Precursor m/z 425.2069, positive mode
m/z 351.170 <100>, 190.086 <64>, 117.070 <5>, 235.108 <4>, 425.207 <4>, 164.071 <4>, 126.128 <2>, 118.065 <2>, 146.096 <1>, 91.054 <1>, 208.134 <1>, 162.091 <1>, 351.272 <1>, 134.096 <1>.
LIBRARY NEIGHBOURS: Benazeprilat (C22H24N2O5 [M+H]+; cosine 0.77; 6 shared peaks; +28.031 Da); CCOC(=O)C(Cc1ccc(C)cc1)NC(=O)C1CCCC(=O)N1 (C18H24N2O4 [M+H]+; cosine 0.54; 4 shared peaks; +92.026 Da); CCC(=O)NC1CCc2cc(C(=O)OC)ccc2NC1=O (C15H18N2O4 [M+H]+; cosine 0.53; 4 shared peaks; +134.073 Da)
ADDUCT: [M+H]+
NEUTRAL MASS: 424.1998
FORMULA: C24H28N2O5
CLASS: Amino acids, peptides, and analogues
SMILES: CCOC(=O)C(CCc1ccccc1)NC1CCc2ccccc2N(CC(=O)O)C1=O
NAME: benazepril
INSTRUMENT: Orbitrap ID-X
COLLISION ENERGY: NCE 30%
